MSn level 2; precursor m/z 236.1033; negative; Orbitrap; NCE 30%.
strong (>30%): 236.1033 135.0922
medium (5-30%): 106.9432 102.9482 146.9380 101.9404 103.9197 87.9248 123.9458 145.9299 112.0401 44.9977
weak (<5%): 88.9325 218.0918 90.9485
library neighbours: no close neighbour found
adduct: [M-H]-
formula: C11H15N3O3
fragments: 135.0922 C8H11N2-, 112.0401 C5H6NO2-, 44.9977 CHO2-
name: 2-(1,5-dimethyl-1H-pyrazol-4-yl)-1-methyl-5-oxopyrrolidine-3-carboxylic acid
smiles: Cc1c(C2C(C(=O)O)CC(=O)N2C)cnn1C
